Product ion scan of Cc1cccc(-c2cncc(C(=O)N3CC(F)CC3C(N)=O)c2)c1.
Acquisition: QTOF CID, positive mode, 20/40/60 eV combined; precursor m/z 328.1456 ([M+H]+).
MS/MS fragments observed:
115.055	88
128.063	29
141.071	206
153.057	62	C11H7N+
154.065	60	C11H8N+
166.066	32	C12H8N+
167.074	416
168.081	780	C12H10N+
170.096	34	C12H12N+
196.076	744
198.092	35	C13H12NO+
283.124	133	C17H16FN2O+
311.120	29	C18H16FN2O2+
328.146	999	C18H19FN3O2+
CCS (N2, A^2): 257.4
